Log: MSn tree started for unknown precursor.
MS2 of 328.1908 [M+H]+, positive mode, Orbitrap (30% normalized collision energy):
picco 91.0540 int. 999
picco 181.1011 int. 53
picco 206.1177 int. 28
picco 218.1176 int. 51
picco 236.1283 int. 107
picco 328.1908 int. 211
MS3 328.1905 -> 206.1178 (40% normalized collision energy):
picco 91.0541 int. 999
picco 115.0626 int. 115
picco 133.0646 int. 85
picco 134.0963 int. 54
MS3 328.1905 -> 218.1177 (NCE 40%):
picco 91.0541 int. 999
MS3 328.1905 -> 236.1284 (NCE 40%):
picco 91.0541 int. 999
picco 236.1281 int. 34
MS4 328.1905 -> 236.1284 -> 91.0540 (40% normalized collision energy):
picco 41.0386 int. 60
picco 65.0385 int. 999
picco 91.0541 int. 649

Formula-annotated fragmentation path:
C20H26NO3+ -(C8H10O)-> C12H16NO2+
C20H26NO3+ -(C7H10O)-> C13H16NO2+
C20H26NO3+ -(C7H8)-> C13H18NO3+ -(C6H11NO3)-> C7H7+
Determine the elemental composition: C20H25NO3. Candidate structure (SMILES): OCC1CN(Cc2ccccc2)CC(COCc2ccccc2)O1. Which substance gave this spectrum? ((2R,6S)-4-benzyl-6-(benzyloxymethyl)morpholin-2-yl)methanol.
